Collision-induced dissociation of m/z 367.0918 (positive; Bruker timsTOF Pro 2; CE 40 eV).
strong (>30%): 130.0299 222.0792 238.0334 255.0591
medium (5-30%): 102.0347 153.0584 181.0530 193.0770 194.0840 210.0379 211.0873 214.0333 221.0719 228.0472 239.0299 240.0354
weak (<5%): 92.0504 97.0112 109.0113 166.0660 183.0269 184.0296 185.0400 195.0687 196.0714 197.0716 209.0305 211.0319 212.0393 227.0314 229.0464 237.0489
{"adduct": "[M+H]+", "neutral_mass": "366.0838", "precursor_ion": "C20H16FN2O2S+", "formula": "C20H15FN2O2S", "rdbe": "14", "groups": "benzene ring, thiophene, aryl fluoride", "smiles": "O=c1c2ccccc2c(-c2cccs2)nn1CCOc1ccccc1F"}
